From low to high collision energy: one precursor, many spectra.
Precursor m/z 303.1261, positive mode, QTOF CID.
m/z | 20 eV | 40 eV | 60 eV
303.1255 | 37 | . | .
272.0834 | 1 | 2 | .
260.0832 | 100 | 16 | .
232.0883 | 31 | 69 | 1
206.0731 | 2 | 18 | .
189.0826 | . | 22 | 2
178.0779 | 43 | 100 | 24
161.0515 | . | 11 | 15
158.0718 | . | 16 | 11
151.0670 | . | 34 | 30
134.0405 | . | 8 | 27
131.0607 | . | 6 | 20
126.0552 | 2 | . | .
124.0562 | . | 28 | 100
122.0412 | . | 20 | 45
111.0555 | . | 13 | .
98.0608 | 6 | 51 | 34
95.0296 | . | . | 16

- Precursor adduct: [M+H]+
- Deduce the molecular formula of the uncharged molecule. C15H15FN4O2
- What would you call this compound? N-[1-(2-fluorophenyl)-1H-pyrazol-4-yl]-1-methyl-5-oxopyrrolidine-3-carboxamide
- Structure, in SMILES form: CN1CC(C(=O)Nc2cnn(-c3ccccc3F)c2)CC1=O
